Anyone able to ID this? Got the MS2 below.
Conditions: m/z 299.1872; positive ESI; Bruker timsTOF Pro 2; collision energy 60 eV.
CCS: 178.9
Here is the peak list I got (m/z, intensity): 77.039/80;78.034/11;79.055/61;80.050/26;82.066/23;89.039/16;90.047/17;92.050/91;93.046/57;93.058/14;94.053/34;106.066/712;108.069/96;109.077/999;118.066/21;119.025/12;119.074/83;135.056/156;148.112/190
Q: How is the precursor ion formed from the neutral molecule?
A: [M+H]+
Q: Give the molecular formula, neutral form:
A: C17H22N4O
Q: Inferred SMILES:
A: CCCNc1ccc(CNC(=O)Nc2ccncc2C)cc1
